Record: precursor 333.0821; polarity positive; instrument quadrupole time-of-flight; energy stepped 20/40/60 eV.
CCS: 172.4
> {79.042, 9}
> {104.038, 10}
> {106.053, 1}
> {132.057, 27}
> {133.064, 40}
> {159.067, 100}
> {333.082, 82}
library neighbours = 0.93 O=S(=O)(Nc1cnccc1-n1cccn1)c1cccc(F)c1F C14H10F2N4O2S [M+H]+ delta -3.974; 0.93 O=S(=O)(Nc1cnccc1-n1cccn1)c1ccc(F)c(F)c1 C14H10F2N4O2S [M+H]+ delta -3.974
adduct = [M+H]+
candidate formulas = C9H13ClN8O4 (0.0 ppm), C15H13FN4O2S (+1.5 ppm), C9H15F3N4O4S (-5.4 ppm), C17H14ClFN2O2 (+6.1 ppm), C10H19F2N2O4PS (-6.9 ppm); 88 CHNOPSFCl formulas within 10 ppm
formula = C15H13FN4O2S
smiles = Cc1cc(F)ccc1S(=O)(=O)Nc1cnccc1-n1cccn1
